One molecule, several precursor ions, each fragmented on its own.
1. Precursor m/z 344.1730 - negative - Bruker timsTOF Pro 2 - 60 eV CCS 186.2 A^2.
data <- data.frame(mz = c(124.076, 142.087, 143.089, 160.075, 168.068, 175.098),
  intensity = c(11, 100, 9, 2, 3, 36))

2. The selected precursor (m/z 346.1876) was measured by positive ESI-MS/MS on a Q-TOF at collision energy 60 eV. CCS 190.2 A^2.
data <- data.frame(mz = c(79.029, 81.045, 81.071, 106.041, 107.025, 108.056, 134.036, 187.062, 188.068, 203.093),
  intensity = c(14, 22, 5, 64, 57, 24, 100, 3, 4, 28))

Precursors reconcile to 345.1803 from 344.1730 as [M-H]-; 345.1803 from 346.1876 as [M+H]+.
1. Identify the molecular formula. C17H23N5O3
2. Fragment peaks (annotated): from the [M+H]+ precursor, 203.093 C10H11N4O+, 187.062 C9H7N4O+, 81.071 C6H9+, 81.045 C4H5N2+, 79.029 C4H3N2+
3. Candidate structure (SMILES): CC(C)c1nnc2ccc(NC(=O)NC3CCC(C(=O)O)CC3)cn12
